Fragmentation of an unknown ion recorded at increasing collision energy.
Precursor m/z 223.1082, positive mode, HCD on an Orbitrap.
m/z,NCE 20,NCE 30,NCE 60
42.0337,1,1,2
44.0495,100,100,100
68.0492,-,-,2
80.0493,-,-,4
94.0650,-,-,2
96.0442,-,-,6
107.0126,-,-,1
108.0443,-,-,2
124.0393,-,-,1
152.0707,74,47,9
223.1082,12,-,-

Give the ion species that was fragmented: [M+H]+
Annotated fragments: 152.0707 C8H10NO2+, 44.0495 C2H6N+
Best-fit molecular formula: C11H14N2O3
SMILES: C1COc2cc(NC(=O)CNC)ccc2O1
